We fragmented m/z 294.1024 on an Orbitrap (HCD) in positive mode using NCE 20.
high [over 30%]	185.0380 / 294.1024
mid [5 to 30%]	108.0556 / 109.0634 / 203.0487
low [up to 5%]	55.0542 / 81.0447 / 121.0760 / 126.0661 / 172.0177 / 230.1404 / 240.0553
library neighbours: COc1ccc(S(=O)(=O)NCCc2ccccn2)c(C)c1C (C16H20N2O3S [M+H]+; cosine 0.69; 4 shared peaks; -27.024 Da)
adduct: [M+H]+
neutral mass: 293.0946
candidate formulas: C7H18F3N5S2 (-1.5 ppm), C12H15N5O2S (+1.6 ppm), C17H12FN3O (-4.5 ppm), C7H16ClN9S (+4.5 ppm); 19 CHNOPSFCl formulas within 5 ppm
formula: C12H15N5O2S
fragments: 185.0380 C7H9N2O2S+, 172.0177 C5H6N3O2S+, 109.0634 C5H7N3+, 108.0556 C5H6N3+, 55.0542 C4H7+
rdbe: 8
smiles: CN(c1cnccn1)S(=O)(=O)c1cnn(C2CCC2)c1
